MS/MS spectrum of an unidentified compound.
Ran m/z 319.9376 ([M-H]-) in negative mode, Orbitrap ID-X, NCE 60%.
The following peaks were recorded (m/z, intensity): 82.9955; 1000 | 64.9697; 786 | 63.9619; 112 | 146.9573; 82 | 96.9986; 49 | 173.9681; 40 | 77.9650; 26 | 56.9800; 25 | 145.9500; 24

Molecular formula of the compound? C11H9Cl2NO2S2
Predicted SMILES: O=S(=O)(NCc1ccc(Cl)cc1Cl)c1cccs1
